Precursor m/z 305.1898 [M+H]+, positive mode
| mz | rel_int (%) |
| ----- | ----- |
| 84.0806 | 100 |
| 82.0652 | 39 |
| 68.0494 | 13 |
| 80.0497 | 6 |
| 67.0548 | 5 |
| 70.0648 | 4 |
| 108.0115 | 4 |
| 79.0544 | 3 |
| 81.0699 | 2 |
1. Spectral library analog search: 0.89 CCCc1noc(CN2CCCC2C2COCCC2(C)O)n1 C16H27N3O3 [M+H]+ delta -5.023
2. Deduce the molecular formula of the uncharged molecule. C14H28N2O3S
3. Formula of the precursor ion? C14H29N2O3S+
4. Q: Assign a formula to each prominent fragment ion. 108.0115 C2H6NO2S+; 84.0806 C5H10N+; 82.0652 C5H8N+; 80.0497 C5H6N+; 70.0648 C4H8N+; 68.0494 C4H6N+; 67.0548 C5H7+
5. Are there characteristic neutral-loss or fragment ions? 70.0648 = pyrrolinium (proline/pyrrolidine immonium)
6. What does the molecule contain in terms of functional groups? secondary amine; sulfonamide; pyrrolidine
7. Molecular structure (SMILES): CC1(C)CC(NCC2CCN(S(C)(=O)=O)C2)C(C)(C)O1
8. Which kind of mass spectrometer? Bruker timsTOF Pro 2
9. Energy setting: 60 eV
10. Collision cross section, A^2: 168.3
